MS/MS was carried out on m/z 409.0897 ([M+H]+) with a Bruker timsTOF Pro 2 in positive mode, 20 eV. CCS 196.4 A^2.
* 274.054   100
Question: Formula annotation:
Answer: C18H20N2O5S2
Question: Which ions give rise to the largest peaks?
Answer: 274.054 C14H12NO3S+
Question: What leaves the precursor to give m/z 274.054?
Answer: C4H9NO2S
Question: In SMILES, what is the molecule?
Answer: O=C(Nc1sc2c(c1C(=O)NC1CCS(=O)(=O)C1)CCCC2)c1ccco1
Question: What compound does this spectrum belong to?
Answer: N-{3-[(1,1-dioxo-1lambda6-thiolan-3-yl)carbamoyl]-4,5,6,7-tetrahydro-1-benzothiophen-2-yl}furan-2-carboxamide
